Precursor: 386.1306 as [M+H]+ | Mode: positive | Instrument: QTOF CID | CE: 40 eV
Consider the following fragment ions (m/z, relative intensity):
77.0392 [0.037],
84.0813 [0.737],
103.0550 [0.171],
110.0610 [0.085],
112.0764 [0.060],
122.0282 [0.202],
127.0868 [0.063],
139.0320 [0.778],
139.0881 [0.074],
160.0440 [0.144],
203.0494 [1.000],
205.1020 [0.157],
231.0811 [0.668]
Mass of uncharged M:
385.1227
Ion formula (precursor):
C17H25ClN3O3S+
Propose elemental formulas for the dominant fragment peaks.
160.0440 C6H10NO2S+, 139.0881 C7H11N2O+, 139.0320 C6H7N2S+, 127.0868 C6H11N2O+, 122.0282 C3H8NO2S+, 110.0610 C6H8NO+, 103.0550 C8H7+, 84.0813 C5H10N+
Fragment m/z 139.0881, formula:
C7H11N2O+
Neutral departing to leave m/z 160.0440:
C11H15ClN2O
Which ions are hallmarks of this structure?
84.0813 = tetrahydropyridinium (piperidine type), 77.0392 = phenyl
What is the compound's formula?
C17H24ClN3O3S
What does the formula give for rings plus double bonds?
7
What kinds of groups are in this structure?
sulfonamide; urea; benzene ring; piperidine; aryl chloride
Known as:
N-[(1R)-1-(4-chlorophenyl)ethyl]-4-(1,1-dioxo-1lambda6,2-thiazolidin-2-yl)piperidine-1-carboxamide
Top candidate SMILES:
CC(NC(=O)N1CCC(N2CCCS2(=O)=O)CC1)c1ccc(Cl)cc1
